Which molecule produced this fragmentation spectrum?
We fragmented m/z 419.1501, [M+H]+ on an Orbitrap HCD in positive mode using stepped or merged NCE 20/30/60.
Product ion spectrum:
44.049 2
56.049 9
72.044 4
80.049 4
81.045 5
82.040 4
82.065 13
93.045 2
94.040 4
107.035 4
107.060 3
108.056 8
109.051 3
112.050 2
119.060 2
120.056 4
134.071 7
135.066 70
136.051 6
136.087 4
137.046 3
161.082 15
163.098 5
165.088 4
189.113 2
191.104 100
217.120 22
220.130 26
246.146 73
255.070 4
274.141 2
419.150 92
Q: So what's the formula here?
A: C18H20ClFN8O
Q: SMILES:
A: CCn1nnc2c(N3CCN(CC(=O)Nc4ccc(F)c(Cl)c4)CC3)ncnc21
